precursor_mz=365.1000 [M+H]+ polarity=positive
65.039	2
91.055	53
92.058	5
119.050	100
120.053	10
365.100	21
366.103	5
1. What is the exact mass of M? 364.0915
2. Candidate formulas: C17H20N2O3S2 (+3.3 ppm), C11H25O9PS (-8.1 ppm), C11H16F4N2O7 (+9.2 ppm); 136 CHNOPSFCl formulas within 10 ppm
3. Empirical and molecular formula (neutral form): C17H20N2O3S2
4. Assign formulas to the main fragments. 119.050 C8H7O+, 91.055 C7H7+
5. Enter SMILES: Cc1cccc(C(=O)N2CCCN(S(=O)(=O)c3cccs3)CC2)c1
6. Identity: 1-(3-methylbenzoyl)-4-(thiophene-2-sulfonyl)-1,4-diazepane
7. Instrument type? Bruker timsTOF Pro 2
8. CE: stepped 20/40/60 eV
9. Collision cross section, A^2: 178.5
